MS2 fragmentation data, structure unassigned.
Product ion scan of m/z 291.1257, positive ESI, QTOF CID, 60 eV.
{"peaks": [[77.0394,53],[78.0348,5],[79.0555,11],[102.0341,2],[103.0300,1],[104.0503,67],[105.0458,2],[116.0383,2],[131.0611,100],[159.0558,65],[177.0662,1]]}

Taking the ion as [M+H]+, the neutral mass is 291.1257 - 1.0073 = 290.1184 Da.
formula_candidates=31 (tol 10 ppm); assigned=C14H15FN4O2; error=+1.8 ppm; rdbe=9
Fragment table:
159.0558 C9H7N2O+, loss of C5H9FN2O
131.0611 C5H8FN2O+, loss of C9H8N2O
104.0503 C4H7FNO+, loss of C10H9N3O
Substructure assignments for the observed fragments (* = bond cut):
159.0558 *C(=O)c1cn2ccc(C)cc2n1
131.0611 *N1CC(F)CC1C(N)=O
104.0503 *C(F)CC(*)C(N)=O
The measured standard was (2S,4R)-4-fluoro-1-{7-methylimidazo[1,2-a]pyridine-2-carbonyl}pyrrolidine-2-carboxamide (C14H15FN4O2), SMILES Cc1ccn2cc(C(=O)N3CC(F)CC3C(N)=O)nc2c1.
